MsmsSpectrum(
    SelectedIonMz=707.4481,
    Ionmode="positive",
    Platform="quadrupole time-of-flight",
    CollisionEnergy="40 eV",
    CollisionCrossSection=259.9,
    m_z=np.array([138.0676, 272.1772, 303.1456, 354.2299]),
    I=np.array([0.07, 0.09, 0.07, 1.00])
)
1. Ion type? [2M+H]+
2. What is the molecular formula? C20H27N5O
3. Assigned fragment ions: 354.2299 C20H28N5O+; 272.1772 C16H22N3O+; 138.0676 C6H8N3O+
4. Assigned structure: Cn1cncc1CNC(=O)N1CCC2(CCN(Cc3ccccc3)C2)C1
